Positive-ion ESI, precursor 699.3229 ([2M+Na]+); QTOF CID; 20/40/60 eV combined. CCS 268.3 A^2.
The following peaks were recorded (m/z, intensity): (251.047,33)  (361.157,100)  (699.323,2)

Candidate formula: C17H26N2O3S
Q: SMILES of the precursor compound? n1c(SC)[nH]c(=O)c(CCC(=O)OC2CCCCCCC2)c1C
Name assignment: cyclooctyl 3-[4-methyl-2-(methylsulfanyl)-6-oxo-1,6-dihydropyrimidin-5-yl]propanoate
